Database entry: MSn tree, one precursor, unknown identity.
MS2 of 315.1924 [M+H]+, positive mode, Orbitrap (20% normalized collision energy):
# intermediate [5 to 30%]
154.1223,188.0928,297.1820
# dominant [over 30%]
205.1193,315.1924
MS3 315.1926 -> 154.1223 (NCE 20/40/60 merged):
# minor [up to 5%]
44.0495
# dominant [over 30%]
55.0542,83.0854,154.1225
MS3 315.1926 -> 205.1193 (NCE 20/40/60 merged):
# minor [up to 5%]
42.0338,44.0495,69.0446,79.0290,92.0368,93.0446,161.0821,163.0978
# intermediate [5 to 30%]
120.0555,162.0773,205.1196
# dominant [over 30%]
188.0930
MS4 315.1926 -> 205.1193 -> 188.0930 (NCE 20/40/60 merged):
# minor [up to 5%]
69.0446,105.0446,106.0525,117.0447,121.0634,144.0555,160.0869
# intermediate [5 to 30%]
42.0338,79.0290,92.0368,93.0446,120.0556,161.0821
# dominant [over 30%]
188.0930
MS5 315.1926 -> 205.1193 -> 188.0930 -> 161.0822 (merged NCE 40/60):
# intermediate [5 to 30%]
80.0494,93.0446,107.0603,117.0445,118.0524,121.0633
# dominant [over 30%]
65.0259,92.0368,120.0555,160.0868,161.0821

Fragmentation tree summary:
C16H23N6O+ -(C7H7N5)-> C9H16NO+
C16H23N6O+ -(C7H10O)-> C9H13N6+ -(H3N)-> C9H10N5+ -(CHN)-> C8H9N4+
- Chemical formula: C16H22N6O
- Structure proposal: O=C(NCCNc1ccc(-n2cccn2)nn1)C1CCCCC1
